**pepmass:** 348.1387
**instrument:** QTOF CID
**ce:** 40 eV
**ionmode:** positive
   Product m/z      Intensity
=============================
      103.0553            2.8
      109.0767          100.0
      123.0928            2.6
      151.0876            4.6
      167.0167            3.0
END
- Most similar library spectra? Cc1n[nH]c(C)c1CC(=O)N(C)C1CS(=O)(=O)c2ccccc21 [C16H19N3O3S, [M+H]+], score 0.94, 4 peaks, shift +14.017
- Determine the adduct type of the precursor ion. [M+H]+
- Formula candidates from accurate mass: C10H27ClN5O2PS (+0.8 ppm), C12H24F2NO6P (+1.4 ppm), C9H23ClFN7O2S (+2.2 ppm), C17H21N3O3S (+3.1 ppm), C12H21F4N3O2S (+6.8 ppm); 72 CHNOPSFCl formulas within 10 ppm
- Composition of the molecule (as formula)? C17H21N3O3S
- Structural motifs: amide; sulfone; benzene ring; pyrazole
- State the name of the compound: 3-(3,5-dimethyl-1H-pyrazol-4-yl)-N-(1,1-dioxo-2,3-dihydro-1lambda6-benzothiophen-3-yl)-N-methylpropanamide
- Annotation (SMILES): Cc1n[nH]c(C)c1CCC(=O)N(C)C1CS(=O)(=O)c2ccccc21
